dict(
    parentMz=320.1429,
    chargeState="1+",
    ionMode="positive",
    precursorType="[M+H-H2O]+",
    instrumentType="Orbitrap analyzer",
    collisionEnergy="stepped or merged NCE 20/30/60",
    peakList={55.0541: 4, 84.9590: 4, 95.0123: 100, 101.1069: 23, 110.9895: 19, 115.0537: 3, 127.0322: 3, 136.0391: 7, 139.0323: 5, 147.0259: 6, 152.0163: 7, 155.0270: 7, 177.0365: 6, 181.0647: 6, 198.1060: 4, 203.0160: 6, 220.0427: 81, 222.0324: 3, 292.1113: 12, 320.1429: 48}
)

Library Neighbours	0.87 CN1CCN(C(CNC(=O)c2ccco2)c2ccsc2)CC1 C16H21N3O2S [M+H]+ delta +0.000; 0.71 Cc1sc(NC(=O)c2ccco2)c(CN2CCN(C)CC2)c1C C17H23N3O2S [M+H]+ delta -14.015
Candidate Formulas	C16H23N3O3S (+0.5 ppm), C16H21ClFN5 (-2.3 ppm), C10H24N7O2PS (+3.6 ppm); 23 CHNOPSFCl formulas within 5 ppm
Formula	C16H23N3O3S
Neutral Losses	C2H4 (ethylene) to 292.1113
Smiles	CCN1CCN(S(=O)(=O)c2ccc(N3CCCC3=O)cc2)CC1
Name	1-{4-[(4-ethyl-1-piperazinyl)sulfonyl]phenyl}-2-pyrrolidinone
